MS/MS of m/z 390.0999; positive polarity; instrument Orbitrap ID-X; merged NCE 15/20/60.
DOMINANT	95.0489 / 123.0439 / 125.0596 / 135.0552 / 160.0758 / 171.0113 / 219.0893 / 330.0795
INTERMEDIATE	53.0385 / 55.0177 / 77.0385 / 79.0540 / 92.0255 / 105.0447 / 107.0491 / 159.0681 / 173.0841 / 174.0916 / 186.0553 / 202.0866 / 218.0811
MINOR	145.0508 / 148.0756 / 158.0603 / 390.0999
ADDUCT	[M+H]+
NEUTRAL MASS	389.0933
FORMULA	C19H19NO6S
FRAGMENTS	219.0893 C12H13NO3+; 171.0113 C7H7O3S+; 95.0489 C6H7O+
NAME	Indeglitazar
SMILES	c1(CCC(=O)O)cn(S(=O)(=O)c2ccc(OC)cc2)c2ccc(OC)cc12
